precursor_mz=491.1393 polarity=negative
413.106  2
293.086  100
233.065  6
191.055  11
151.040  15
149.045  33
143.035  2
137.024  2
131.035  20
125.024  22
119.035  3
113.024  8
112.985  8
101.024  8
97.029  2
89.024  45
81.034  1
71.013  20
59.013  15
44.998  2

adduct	[M+HCOO]-
neutral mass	446.1424
formula	C19H26O12
fragments	293.086 C11H17O9-; 149.045 C5H9O5-; 131.035 C5H7O4-; 125.024 C6H5O3-; 89.024 C3H5O3-
diagnostic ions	113.024 = hexuronic-acid or hexose ring fragment; 59.013 = acetate or sugar cross-ring ion
class	Organic oxygen compounds > Organooxygen compounds > Carbohydrates and carbohydrate conjugates
groups	ester, alcohol, methoxy, glycoside, benzene ring
smiles	COC(=O)c1ccccc1OC1OC(COC2OCC(O)C(O)C2O)C(O)C(O)C1O
name	Gaultherin
reported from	Paeonia tenuifolia, Paeonia anomala, Gaultheria pyroloides and 2 more
instrument	Orbitrap ID-X
collision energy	NCE 20
